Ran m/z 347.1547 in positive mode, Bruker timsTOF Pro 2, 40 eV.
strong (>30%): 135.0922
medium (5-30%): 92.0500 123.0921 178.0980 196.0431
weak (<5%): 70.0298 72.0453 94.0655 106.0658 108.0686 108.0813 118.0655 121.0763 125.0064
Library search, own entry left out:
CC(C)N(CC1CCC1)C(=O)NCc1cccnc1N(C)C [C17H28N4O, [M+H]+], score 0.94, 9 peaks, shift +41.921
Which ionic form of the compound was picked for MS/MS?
[M+H]+
Q: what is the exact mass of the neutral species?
346.1463
Elemental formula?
C17H22N4O2S
List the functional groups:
urea; pyridine; morpholine; thiophene
What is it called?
N-{[2-(dimethylamino)pyridin-3-yl]methyl}-2-(thiophen-3-yl)morpholine-4-carboxamide
Structure, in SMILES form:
CN(C)c1ncccc1CNC(=O)N1CCOC(c2ccsc2)C1
